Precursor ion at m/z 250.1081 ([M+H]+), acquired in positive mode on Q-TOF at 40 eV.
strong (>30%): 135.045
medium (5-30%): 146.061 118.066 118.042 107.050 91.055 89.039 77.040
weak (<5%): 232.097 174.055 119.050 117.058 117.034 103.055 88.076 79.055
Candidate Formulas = C14H11N5 (-2.5 ppm), C13H15NO4 (+2.9 ppm), C11H20FNS2 (-5.2 ppm); 11 CHNOPSFCl formulas within 10 ppm
Formula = C13H15NO4
Precursor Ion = C13H16NO4+
Fragments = 146.061 C9H8NO+, 135.045 C8H7O2+, 118.066 C8H8N+, 107.050 C7H7O+, 91.055 C7H7+
Diagnostic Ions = 91.055 = benzyl/tropylium; 77.040 = phenyl
Smiles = COC1CN(C(=O)Cc2cccc(C(=O)O)c2)C1
